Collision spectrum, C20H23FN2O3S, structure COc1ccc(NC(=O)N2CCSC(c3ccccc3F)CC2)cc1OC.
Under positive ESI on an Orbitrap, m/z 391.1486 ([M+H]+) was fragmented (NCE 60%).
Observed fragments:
59.990,6; 61.010,69; 88.021,100; 90.037,81; 109.044,4; 115.054,7; 116.016,24; 133.044,3; 135.060,30; 149.023,2; 152.070,11; 166.086,4; 177.042,2; 192.065,6
